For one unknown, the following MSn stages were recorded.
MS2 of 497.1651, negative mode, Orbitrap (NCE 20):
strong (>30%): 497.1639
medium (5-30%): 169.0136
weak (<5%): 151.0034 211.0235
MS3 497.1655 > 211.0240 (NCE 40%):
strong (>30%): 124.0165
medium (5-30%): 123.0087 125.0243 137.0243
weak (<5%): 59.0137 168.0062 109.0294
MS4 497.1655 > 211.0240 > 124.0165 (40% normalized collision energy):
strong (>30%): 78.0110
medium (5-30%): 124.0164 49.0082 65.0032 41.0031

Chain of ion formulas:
C23H29O12- -(C14H22O6)-> C9H7O6- -(C3H3O3)-> C6H4O3-
Q: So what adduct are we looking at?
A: [M-H]-
Q: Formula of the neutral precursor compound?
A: C23H30O12
Q: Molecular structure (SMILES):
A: CC(C)(O)C1CC=C(C(=O)OCC2OC(Oc3c(O)cc(C(=O)O)cc3O)C(O)C(O)C2O)CC1
